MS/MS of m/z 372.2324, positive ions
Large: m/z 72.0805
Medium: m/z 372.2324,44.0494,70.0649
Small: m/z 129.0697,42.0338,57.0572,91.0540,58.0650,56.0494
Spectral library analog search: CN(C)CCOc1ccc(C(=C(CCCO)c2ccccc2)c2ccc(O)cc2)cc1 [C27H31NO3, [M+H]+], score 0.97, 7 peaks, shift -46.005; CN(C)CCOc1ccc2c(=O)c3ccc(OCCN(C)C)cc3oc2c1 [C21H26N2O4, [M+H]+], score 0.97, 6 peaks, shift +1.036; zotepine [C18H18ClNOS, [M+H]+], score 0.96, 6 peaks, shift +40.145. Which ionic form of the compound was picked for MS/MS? [M+H]+. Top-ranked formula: C26H29NO. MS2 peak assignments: 72.0805 C4H10N+, 70.0649 C4H8N+, 44.0494 C2H6N+. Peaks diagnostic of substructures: 58.0650 = dimethyliminium. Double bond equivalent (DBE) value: 13. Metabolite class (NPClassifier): Shikimates and Phenylpropanoids / Flavonoids / Chalcones. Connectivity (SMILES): CCC(=C(c1ccccc1)c1ccc(OCCN(C)C)cc1)c1ccccc1. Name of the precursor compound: tamoxifen. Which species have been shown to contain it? Streptomyces nigra, Aspergillus sclerotiorum. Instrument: Orbitrap ID-X. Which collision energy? stepped or merged NCE 20/30/60.
